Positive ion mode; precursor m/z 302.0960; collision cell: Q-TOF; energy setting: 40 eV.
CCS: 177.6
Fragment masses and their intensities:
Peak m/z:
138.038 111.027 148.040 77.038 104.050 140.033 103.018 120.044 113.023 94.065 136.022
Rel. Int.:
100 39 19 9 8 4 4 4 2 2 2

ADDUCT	[M+H]+
FORMULA	C15H15N3O2S
SMILES	O=C(NC1CCc2ncsc2C1)c1ccc(C(N)=O)cc1
